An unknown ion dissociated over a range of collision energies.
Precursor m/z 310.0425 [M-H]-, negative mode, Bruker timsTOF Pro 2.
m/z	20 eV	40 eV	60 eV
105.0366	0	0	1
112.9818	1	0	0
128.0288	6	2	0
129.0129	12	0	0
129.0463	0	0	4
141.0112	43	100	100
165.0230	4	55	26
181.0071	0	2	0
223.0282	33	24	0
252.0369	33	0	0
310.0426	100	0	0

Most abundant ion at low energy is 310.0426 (C13H13ClN3O2S-); at high energy it is 141.0112 (C7H6ClO-).
{"fragments": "252.0369 C11H11ClN3S-; 141.0112 C7H6ClO-", "formula": "C13H14ClN3O2S", "smiles": "n1nc(CC)sc1NC(=O)COc1ccc(Cl)c(C)c1"}
